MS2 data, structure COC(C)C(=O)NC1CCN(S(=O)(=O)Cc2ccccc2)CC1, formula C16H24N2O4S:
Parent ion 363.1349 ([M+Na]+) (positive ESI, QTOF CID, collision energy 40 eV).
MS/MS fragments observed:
	(363.135, 26) <C16H24N2NaO4S+>
	(309.036, 5)
	(152.067, 100) <C6H11NNaO2+>
	(91.059, 43)
	(91.052, 36)
